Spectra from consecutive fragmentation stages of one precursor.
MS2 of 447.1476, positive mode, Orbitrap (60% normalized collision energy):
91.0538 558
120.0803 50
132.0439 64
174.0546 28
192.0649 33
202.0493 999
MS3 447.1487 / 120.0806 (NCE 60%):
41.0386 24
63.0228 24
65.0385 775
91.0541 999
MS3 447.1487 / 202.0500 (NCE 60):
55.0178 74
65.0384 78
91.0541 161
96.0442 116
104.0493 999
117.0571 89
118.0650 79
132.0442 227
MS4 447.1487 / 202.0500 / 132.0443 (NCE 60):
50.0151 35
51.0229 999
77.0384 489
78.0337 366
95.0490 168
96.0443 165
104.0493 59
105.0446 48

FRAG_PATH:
C24H23N4O3S+, minus C16H13N3O3S gives C8H10N+
C24H23N4O3S+, minus C13H15N3S gives C11H8NO3+, minus C3H2O2 gives C8H6NO+
- Adduct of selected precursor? [M+H]+
- Write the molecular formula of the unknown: C24H22N4O3S
- Elucidated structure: O=C(Nc1nc2c(s1)CN(Cc1ccccc1)CC2)c1cccc(N2C(=O)CCC2=O)c1
